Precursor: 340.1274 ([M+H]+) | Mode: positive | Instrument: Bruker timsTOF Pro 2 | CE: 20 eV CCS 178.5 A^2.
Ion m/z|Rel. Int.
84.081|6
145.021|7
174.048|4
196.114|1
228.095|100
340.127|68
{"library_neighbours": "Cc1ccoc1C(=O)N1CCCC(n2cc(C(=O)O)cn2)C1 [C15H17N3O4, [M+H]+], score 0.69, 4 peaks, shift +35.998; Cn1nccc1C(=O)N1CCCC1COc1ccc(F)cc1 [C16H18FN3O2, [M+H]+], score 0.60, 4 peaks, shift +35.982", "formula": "C16H16F3N3O2", "smiles": "O=C(c1cc(C(F)F)[nH]n1)N1CCCC1COc1ccc(F)cc1", "name": "5-(difluoromethyl)-3-[(2S)-2-[(4-fluorophenoxy)methyl]pyrrolidine-1-carbonyl]-1H-pyrazole"}
